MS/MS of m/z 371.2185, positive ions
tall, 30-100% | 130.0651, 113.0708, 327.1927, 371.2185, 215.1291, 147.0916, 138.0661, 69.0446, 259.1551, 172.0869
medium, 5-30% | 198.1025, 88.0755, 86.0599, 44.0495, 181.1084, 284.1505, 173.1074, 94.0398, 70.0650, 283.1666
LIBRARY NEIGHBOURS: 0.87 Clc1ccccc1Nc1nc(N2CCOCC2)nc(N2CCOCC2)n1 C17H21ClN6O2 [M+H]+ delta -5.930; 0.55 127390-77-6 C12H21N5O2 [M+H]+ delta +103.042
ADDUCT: [M+H]+
CANDIDATE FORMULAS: C14H27ClN10 (+1.0 ppm), C19H26N6O2 (-1.4 ppm), C16H32F2N2O3S (+2.8 ppm), C14H29F3N6S (-3.9 ppm), C19H28F6 (+4.6 ppm); 28 CHNOPSFCl formulas within 5 ppm
FORMULA: C19H26N6O2
SMILES: Cc1ccc(C)c(Nc2nc(N3CCOCC3)nc(N3CCOCC3)n2)c1
NAME: N-(2,5-dimethylphenyl)-4,6-di(morpholin-4-yl)-1,3,5-triazin-2-amine
INSTRUMENT: Orbitrap ID-X
COLLISION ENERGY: 60% (normalized)
